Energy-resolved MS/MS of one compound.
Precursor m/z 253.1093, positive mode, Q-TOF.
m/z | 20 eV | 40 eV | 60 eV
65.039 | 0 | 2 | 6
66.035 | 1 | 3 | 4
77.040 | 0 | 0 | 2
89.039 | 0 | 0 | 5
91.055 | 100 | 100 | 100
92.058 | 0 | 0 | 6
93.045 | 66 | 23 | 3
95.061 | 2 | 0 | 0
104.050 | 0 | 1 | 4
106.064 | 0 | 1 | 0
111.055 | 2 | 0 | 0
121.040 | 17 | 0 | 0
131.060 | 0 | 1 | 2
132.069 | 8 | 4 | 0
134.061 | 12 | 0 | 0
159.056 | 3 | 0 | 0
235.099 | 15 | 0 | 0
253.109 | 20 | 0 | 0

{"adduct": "[M+H]+", "fragments": "235.099 C14H11N4+, 93.045 C5H5N2+, 91.055 C7H7+", "formula": "C14H12N4O", "smiles": "C(c1ccccc1)c1noc(-c2cnc(C)cn2)n1", "name": "2-(3-benzyl-1,2,4-oxadiazol-5-yl)-5-methylpyrazine"}
